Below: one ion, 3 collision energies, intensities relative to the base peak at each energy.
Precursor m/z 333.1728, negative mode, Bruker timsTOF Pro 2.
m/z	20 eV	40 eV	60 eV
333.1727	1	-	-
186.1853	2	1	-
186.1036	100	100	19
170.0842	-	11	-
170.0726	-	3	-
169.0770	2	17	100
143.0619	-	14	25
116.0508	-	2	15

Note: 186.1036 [C11H12N3-] is the top peak at low CE, replaced by 169.0770 [C11H9N2-] once the energy is high.
1. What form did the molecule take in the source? [M-H]-
2. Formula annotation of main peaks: 186.1036 C11H12N3-; 170.0842 C11H10N2-; 169.0770 C11H9N2-; 143.0619 C9H7N2-
3. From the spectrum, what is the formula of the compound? C20H22N4O
4. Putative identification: 3-[1-(4-phenyl-1H-imidazol-2-yl)ethyl]-1-(2-phenylethyl)urea
5. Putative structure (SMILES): CC(NC(=O)NCCc1ccccc1)c1nc(-c2ccccc2)c[nH]1
